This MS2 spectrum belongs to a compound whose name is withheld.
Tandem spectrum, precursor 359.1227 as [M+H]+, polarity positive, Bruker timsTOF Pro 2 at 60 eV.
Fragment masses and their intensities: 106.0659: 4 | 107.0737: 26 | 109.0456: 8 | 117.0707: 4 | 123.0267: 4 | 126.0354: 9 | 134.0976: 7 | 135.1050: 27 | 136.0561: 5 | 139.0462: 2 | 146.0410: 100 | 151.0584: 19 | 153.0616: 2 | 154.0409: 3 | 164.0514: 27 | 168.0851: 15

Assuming [M+H]+, what neutral mass results? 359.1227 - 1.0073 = 358.1154 Da.
Accurate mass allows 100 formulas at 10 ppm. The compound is C19H19FN2O2S (+0.8 ppm, 11 rings plus double bonds).
Interpreting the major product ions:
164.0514 C9H7FNO+, loss of C10H13NOS
146.0410 C9H5FN+, loss of C10H15NO2S
136.0561 C8H7FN+, loss of C11H13NO2S
123.0267 C7H7S+, loss of C12H13FN2O2
109.0456 C7H6F+, loss of C12H14N2O2S; fluorobenzyl
Explained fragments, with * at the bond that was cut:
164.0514 *C1CC(=O)Nc2cc(F)ccc21
Record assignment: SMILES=Cc1c(NC(=O)C2CC(=O)Nc3cc(F)ccc32)sc2c1CCCC2; formula=C19H19FN2O2S
